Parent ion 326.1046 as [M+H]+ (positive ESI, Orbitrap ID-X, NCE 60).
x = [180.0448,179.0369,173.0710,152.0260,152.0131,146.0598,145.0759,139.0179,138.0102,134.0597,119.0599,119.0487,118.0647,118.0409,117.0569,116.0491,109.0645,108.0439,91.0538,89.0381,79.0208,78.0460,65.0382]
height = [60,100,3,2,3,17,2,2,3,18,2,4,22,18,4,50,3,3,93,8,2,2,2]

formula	C18H16ClN3O
smiles	COc1ccccc1C(C#N)N1CCC(c2ccc(Cl)cc2)=N1
